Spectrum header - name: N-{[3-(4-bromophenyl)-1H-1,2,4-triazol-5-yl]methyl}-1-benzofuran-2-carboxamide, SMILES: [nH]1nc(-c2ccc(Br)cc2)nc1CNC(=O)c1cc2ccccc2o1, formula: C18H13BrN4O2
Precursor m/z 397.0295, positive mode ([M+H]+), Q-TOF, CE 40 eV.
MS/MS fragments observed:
abundant: 145.029 [C9H5O2+] / 235.982 [C9H7BrN3+] | less abundant: 89.039 [C7H5+] / 162.055 [C9H8NO2+] / 181.961
